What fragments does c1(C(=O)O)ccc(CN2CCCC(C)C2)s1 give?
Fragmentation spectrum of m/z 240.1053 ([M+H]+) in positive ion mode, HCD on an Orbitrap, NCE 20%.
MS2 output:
[97.0105, 17] "C5H5S+" / [98.0963, 11] "C6H12N+"
[141.0004, 100] "C6H5O2S+" / [171.0475, 6]
[240.1052, 57] "C12H18NO2S+"
